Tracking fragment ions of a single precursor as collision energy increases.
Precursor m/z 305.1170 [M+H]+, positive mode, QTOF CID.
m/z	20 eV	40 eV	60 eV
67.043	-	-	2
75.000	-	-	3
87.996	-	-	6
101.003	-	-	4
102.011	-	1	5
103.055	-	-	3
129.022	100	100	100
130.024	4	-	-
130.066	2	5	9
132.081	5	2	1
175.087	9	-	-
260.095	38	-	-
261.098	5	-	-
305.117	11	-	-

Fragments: 260.095 C14H15ClN3+; 129.022 C5H6ClN2+
Formula: C15H17ClN4O
Smiles: C1c2ccccc2CC(C(N)=O)N1Cc1c(Cl)cnn1C
